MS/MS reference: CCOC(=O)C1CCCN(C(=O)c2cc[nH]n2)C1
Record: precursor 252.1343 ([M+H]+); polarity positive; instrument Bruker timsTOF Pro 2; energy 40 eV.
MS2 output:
[84.0813:12] C5H10N+
[95.0243:100] C4H3N2O+
[112.0763:14] C6H10NO+
